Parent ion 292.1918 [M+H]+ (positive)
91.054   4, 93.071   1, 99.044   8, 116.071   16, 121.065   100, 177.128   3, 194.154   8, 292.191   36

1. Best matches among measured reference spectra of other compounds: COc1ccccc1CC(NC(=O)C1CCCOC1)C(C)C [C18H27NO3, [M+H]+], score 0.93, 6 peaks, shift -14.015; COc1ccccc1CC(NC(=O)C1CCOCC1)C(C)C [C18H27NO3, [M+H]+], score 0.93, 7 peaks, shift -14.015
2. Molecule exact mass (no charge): 291.1834
3. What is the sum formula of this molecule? C17H25NO3
4. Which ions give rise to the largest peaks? 194.154 C12H20NO+, 121.065 C8H9O+, 116.071 C5H10NO2+, 99.044 C5H7O2+, 91.054 C7H7+
5. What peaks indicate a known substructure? 91.054 = benzyl/tropylium
6. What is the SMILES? COc1ccccc1CC(NC(=O)C1CCOC1)C(C)C
7. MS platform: Bruker timsTOF Pro 2
8. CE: 20 eV
9. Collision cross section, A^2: 165.4
